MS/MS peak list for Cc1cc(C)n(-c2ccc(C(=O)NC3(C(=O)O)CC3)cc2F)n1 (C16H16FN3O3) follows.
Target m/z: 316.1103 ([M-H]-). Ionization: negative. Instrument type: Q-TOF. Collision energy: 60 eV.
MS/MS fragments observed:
73.010	3%
95.061	15%
101.039	6%
102.034	3%
119.062	8%
127.043	6%
128.051	23%
139.031	3%
142.067	8%
153.045	100%
154.053	60%
167.062	2%
168.069	15%
169.076	31%
179.049	8%
187.031	3%
189.081	10%
207.044	6%
208.051	45%
Ion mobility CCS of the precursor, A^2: 184.4
